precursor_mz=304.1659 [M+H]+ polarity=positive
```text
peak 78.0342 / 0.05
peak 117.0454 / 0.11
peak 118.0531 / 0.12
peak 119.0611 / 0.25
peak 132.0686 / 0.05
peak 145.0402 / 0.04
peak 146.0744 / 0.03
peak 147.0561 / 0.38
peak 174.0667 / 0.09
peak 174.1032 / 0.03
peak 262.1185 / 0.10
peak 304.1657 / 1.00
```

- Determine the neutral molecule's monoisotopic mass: 303.1583
- Formula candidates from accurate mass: C8H23ClFN7O2 (+0.1 ppm), C16H21N3O3 (+1.1 ppm), C9H21N9OS (-1.2 ppm), C11H22ClN7O (+3.9 ppm), C14H18FN7 (-7.1 ppm); 20 CHNOPSFCl formulas within 10 ppm
- Molecular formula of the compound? C16H21N3O3
- Formula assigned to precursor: C16H22N3O3+
- Annotate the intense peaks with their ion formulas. 262.1185 C13H16N3O3+, 174.0667 C9H8N3O+, 147.0561 C8H7N2O+, 145.0402 C8H5N2O+, 119.0611 C7H7N2+, 118.0531 C7H6N2+, 117.0454 C7H5N2+, 78.0342 C5H4N+
- Can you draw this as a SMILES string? CC(C)OCC1CN(C(=O)c2ccc3nccn3c2)CCO1
- Molecule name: 4-{imidazo[1,2-a]pyridine-6-carbonyl}-2-[(propan-2-yloxy)methyl]morpholine
- Instrument: Bruker timsTOF Pro 2
- CE: 20/40/60 eV combined
- Collision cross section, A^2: 175.4
